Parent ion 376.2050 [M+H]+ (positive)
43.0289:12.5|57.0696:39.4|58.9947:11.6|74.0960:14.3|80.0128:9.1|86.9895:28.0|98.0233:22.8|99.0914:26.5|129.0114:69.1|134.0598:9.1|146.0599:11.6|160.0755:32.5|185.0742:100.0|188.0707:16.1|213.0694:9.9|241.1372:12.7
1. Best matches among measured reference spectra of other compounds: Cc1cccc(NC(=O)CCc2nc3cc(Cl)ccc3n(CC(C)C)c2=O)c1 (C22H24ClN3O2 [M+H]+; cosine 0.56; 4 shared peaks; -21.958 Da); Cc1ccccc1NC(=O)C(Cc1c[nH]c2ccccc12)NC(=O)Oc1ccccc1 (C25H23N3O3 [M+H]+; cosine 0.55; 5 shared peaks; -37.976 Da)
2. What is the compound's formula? C20H29N3O2S
3. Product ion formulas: 185.0742 C8H13N2OS+, 160.0755 C10H10NO+, 57.0696 C4H9+
4. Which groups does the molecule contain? amide, lactam, thioether, benzene ring
5. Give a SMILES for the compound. c1(C)cccc(NC(=O)CC2SC(=NCCCC)N(CCCC)C2=O)c1
6. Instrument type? Orbitrap ID-X
7. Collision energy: NCE 60%
